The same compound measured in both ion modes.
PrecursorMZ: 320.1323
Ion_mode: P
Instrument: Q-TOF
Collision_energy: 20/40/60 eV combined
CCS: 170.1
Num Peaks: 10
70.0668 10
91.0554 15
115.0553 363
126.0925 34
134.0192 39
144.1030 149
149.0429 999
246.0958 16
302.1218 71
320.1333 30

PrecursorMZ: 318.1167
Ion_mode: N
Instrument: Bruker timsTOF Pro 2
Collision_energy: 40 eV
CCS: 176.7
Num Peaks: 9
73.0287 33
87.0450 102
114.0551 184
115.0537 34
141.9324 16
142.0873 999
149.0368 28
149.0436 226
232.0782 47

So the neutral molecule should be 319.1250 from 320.1323 as [M+H]+; 319.1240 from 318.1167 as [M-H]-.
Question: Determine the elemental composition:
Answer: C17H21NO3S
Question: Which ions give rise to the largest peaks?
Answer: from the [M+H]+ precursor, 302.1218 C17H20NO2S+, 149.0429 C9H9S+, 144.1030 C7H14NO2+, 134.0192 C8H6S+, 115.0553 C9H7+
Question: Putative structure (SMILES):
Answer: CC(CN(C(=O)C1SCCc2ccccc21)C1CC1)C(=O)O
